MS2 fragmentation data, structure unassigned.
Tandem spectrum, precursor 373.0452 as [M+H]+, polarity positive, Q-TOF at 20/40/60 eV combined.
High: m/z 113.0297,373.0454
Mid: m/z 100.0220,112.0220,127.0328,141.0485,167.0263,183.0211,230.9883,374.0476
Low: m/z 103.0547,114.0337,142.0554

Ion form [M+H]+; neutral M computed as 373.0452 - 1.0073 = 372.0379.
We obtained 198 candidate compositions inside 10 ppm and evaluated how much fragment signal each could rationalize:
C10H6F2N8O6 +0.2 ppm, 92%
C16H12F4N2S2 +0.3 ppm, 92%
C12H9F5N2O6 -0.4 ppm, 92%
C12H12N4O8S +0.9 ppm, 92%
C15H17ClN2O3S2 +2.7 ppm, 92%
In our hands C15H17ClN2O3S2 and C10H6F2N8O6 covered the product ions equally; we went with C15H17ClN2O3S2 (+2.7 ppm, RDBE 8).
Key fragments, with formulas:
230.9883 C9H8ClO3S+, loss of C6H10N2S
167.0263 C9H8ClO+, loss of C6H10N2O2S2
141.0485 C6H9N2S+, loss of C9H9ClO3S
127.0328 C5H7N2S+, loss of C10H11ClO3S
113.0297 C5H7NS+, loss of C10H11ClNO3S
112.0220 C5H6NS+, loss of C10H12ClNO3S
100.0220 C4H6NS+, loss of C11H12ClNO3S
The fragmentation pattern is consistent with O1c2c(Cl)cc(S(=O)(=O)N(C)Cc3scnc3C)cc2CC1C, formula C15H17ClN2O3S2.
